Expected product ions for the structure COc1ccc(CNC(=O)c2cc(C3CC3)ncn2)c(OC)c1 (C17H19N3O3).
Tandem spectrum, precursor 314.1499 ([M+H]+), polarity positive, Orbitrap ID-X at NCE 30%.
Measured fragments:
mz & Height & Annotation \\
91.054 & 2.7 & C7H7+ \\
121.065 & 9.7 & C8H9O+ \\
121.076 & 4.0 & C7H9N2+ \\
139.075 & 3.4 & C8H11O2+ \\
151.075 & 100.0 & C9H11O2+ \\
166.086 & 6.7 & C9H12NO2+ \\
314.150 & 4.4 & C17H20N3O3+ \\
